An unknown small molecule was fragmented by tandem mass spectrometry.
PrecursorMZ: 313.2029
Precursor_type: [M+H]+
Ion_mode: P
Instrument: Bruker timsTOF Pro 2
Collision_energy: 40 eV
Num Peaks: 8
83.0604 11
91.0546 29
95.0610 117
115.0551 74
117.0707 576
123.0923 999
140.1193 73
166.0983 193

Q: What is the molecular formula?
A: C18H24N4O
Q: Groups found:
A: urea, benzene ring, pyrazole
Q: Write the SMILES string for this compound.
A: Cc1cc(CC(C)NC(=O)N(C)C2CCc3ccccc32)n[nH]1
